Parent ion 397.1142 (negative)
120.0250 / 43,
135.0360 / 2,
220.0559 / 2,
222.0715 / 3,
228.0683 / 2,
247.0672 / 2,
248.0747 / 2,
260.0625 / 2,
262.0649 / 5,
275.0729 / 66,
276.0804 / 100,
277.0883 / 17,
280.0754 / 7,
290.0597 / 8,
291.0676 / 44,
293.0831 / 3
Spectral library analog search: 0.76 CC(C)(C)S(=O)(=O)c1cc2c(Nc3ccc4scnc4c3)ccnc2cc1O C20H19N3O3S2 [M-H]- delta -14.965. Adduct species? [M-H]-. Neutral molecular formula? C20H19FN4O2S. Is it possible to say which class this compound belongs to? Aminoquinolines and derivatives. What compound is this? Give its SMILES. CC(C)(C)S(=O)(=O)c1ccc2nccc(Nc3n[nH]c4ccc(F)cc34)c2c1. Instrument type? Orbitrap ID-X. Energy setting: NCE 60%.
